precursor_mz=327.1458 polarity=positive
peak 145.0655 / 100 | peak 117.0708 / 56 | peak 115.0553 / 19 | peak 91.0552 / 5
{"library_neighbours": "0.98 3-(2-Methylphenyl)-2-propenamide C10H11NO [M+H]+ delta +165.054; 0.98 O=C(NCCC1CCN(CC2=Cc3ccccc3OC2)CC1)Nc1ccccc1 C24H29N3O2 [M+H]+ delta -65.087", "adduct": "[M+H]+", "formula": "C17H18N4O3", "fragments": "145.0655 C10H9O+; 117.0708 C9H9+; 115.0553 C9H7+; 91.0552 C7H7+", "smiles": "Cc1nnc2n1CC(C(=O)O)N(C(=O)c1cccc3c1CCC3)C2", "instrument": "Bruker timsTOF Pro 2", "collision_energy": "40 eV", "ccs": "179.3"}
